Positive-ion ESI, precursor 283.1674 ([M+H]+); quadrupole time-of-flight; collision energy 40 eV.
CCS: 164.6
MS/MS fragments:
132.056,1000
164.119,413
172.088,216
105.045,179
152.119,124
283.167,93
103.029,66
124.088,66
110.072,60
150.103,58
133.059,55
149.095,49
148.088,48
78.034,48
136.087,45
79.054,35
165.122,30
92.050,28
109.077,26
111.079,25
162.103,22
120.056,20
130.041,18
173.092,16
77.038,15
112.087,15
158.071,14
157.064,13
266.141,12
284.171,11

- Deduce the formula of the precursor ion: C15H19N6+
- Note: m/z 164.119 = C9H14N3+
- For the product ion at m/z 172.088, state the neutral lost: C5H9N3
- Determine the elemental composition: C15H18N6
- What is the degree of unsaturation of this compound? 10
- Structure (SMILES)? C1Cc2nnc(CC)n2CC1CNc1ncccc1C#N
